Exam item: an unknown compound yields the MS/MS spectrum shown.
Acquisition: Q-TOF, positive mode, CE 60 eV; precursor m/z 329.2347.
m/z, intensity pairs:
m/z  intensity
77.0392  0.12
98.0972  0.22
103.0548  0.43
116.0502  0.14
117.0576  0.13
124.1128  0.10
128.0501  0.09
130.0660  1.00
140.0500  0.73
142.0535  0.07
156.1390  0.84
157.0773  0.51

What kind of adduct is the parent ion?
[M+H]+
From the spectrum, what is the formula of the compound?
C19H28N4O
Anyone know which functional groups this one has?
methoxy, secondary amine, tertiary amine, benzene ring, piperidine, pyrazole
Proposed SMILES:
O(C)CCN1CCC(CNCc2c[nH]nc2-c2ccccc2)CC1
